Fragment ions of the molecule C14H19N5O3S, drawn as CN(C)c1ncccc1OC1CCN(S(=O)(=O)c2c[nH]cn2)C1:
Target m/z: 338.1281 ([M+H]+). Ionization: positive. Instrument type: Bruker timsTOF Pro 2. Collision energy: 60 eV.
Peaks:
| m/e | Abund |
| ----- | ----- |
| 124.0640 | 100 |
| 139.0878 | 56 |
| 96.0453 | 43 |
| 70.0654 | 17 |
| 123.0564 | 17 |
| 95.0375 | 17 |
| 137.0719 | 12 |
| 109.0528 | 9 |
Ion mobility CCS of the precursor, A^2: 170.3
